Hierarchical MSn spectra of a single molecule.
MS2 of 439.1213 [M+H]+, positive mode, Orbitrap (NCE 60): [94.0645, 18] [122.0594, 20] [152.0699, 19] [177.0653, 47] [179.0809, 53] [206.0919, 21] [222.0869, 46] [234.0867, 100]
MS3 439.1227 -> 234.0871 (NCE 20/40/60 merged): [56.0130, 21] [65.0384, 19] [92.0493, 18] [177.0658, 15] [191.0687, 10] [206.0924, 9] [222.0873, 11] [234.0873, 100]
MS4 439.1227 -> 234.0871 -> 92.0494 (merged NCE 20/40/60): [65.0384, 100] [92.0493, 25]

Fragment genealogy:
C19H18F3N4O5+ -(C8H6F3NO2)-> C11H12N3O3+ -(C5H6N2O3)-> C6H6N+
{"formula": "C19H17F3N4O5", "smiles": "COc1c(C)cnc2c1c(=O)n(CC(=O)Nc1ccc(OC(F)(F)F)cc1)c(=O)n2C"}
